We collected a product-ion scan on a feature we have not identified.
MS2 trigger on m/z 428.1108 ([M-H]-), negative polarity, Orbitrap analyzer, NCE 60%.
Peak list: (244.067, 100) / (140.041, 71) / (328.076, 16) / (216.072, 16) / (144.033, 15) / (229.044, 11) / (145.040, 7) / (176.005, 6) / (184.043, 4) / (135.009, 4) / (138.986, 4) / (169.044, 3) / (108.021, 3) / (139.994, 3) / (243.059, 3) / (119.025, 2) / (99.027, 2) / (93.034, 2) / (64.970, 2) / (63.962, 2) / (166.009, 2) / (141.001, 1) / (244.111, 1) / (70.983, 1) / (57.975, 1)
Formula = C21H23N3O3S2
Smiles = O=S(=O)(c1ccc(C(=O)Nc2nc(C(C)C)cs2)cc1)N(C)Cc1ccccc1
